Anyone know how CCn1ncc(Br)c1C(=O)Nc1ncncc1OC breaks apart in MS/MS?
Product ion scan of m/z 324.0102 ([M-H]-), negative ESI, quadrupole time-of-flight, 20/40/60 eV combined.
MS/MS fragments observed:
m=144.941 h=100 "C3H2BrN2-"
m=324.011 h=87 "C11H11BrN5O2-"
m=172.972 h=69 "C5H6BrN2-"
m=78.919 h=58 "Br-"
m=145.961 h=24
m=116.922 h=9
m=308.986 h=5 "C10H8BrN5O2-"
m=136.015 h=4 "C5H2N3O2-"
m=117.929 h=2
m=150.031 h=2 "C6H4N3O2-"
Ion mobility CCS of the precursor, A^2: 160.3
